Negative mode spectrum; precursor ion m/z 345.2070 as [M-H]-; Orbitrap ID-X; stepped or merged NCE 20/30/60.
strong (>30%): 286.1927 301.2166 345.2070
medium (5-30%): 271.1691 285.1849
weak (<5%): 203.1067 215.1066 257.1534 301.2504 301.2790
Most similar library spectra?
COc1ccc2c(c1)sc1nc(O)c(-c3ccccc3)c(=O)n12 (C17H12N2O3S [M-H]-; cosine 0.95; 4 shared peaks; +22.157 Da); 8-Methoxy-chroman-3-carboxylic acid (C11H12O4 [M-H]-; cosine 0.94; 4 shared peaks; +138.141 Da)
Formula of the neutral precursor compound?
C21H30O4
For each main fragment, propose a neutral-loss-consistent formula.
301.2166 C20H29O2-, 286.1927 C19H26O2-, 285.1849 C19H25O2-, 271.1691 C18H23O2-
Can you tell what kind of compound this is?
Diterpenoids
Can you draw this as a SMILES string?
O=C(O)C12CCCC(C)(C)C1CCc1cc(C(C)C)c(OC)c(O)c12
What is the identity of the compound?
12-O-Methylcarnosic acid
Best-known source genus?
Salvia
